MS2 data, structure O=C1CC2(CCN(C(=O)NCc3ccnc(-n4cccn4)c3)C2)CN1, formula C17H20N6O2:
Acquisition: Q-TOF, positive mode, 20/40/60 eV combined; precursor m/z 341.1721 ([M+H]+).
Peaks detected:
msms = [(117.0578, 10), (131.0685, 10), (141.1027, 28, "C7H13N2O+"), (159.0794, 12), (201.0776, 95, "C10H9N4O+"), (341.1729, 100, "C17H21N6O2+")]
